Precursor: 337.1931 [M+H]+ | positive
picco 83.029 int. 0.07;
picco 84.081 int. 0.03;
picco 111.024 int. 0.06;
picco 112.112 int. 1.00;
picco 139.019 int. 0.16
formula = C18H25FN2O3
smiles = O=C(c1cc(F)ccc1O)N1CCC(CCN2CCOCC2)CC1
instrument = Bruker timsTOF Pro 2
collision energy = 60 eV
ccs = 173.5
